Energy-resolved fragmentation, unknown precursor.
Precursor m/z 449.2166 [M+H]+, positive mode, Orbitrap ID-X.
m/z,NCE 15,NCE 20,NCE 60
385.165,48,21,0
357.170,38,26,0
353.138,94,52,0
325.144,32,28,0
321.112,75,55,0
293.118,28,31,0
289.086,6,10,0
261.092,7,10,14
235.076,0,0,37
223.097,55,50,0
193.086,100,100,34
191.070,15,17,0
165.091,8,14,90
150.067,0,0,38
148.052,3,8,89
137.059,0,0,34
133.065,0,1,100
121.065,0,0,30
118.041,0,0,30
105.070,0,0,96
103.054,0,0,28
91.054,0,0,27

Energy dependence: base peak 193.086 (C11H13O3+) at low CE -> 133.065 (C9H9O+) at high CE.
What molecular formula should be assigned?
C24H32O8
From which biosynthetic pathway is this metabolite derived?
Shikimates and Phenylpropanoids > Lignans > Neolignans
Best-matching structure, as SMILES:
C=CCC12C=C(OC)C(=O)C(OC)(OC)C1C1C(C=CC)=CC2(OC)C(=O)C1(OC)OC
Which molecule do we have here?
Isoasatone A
Occurrence, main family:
Aristolochiaceae
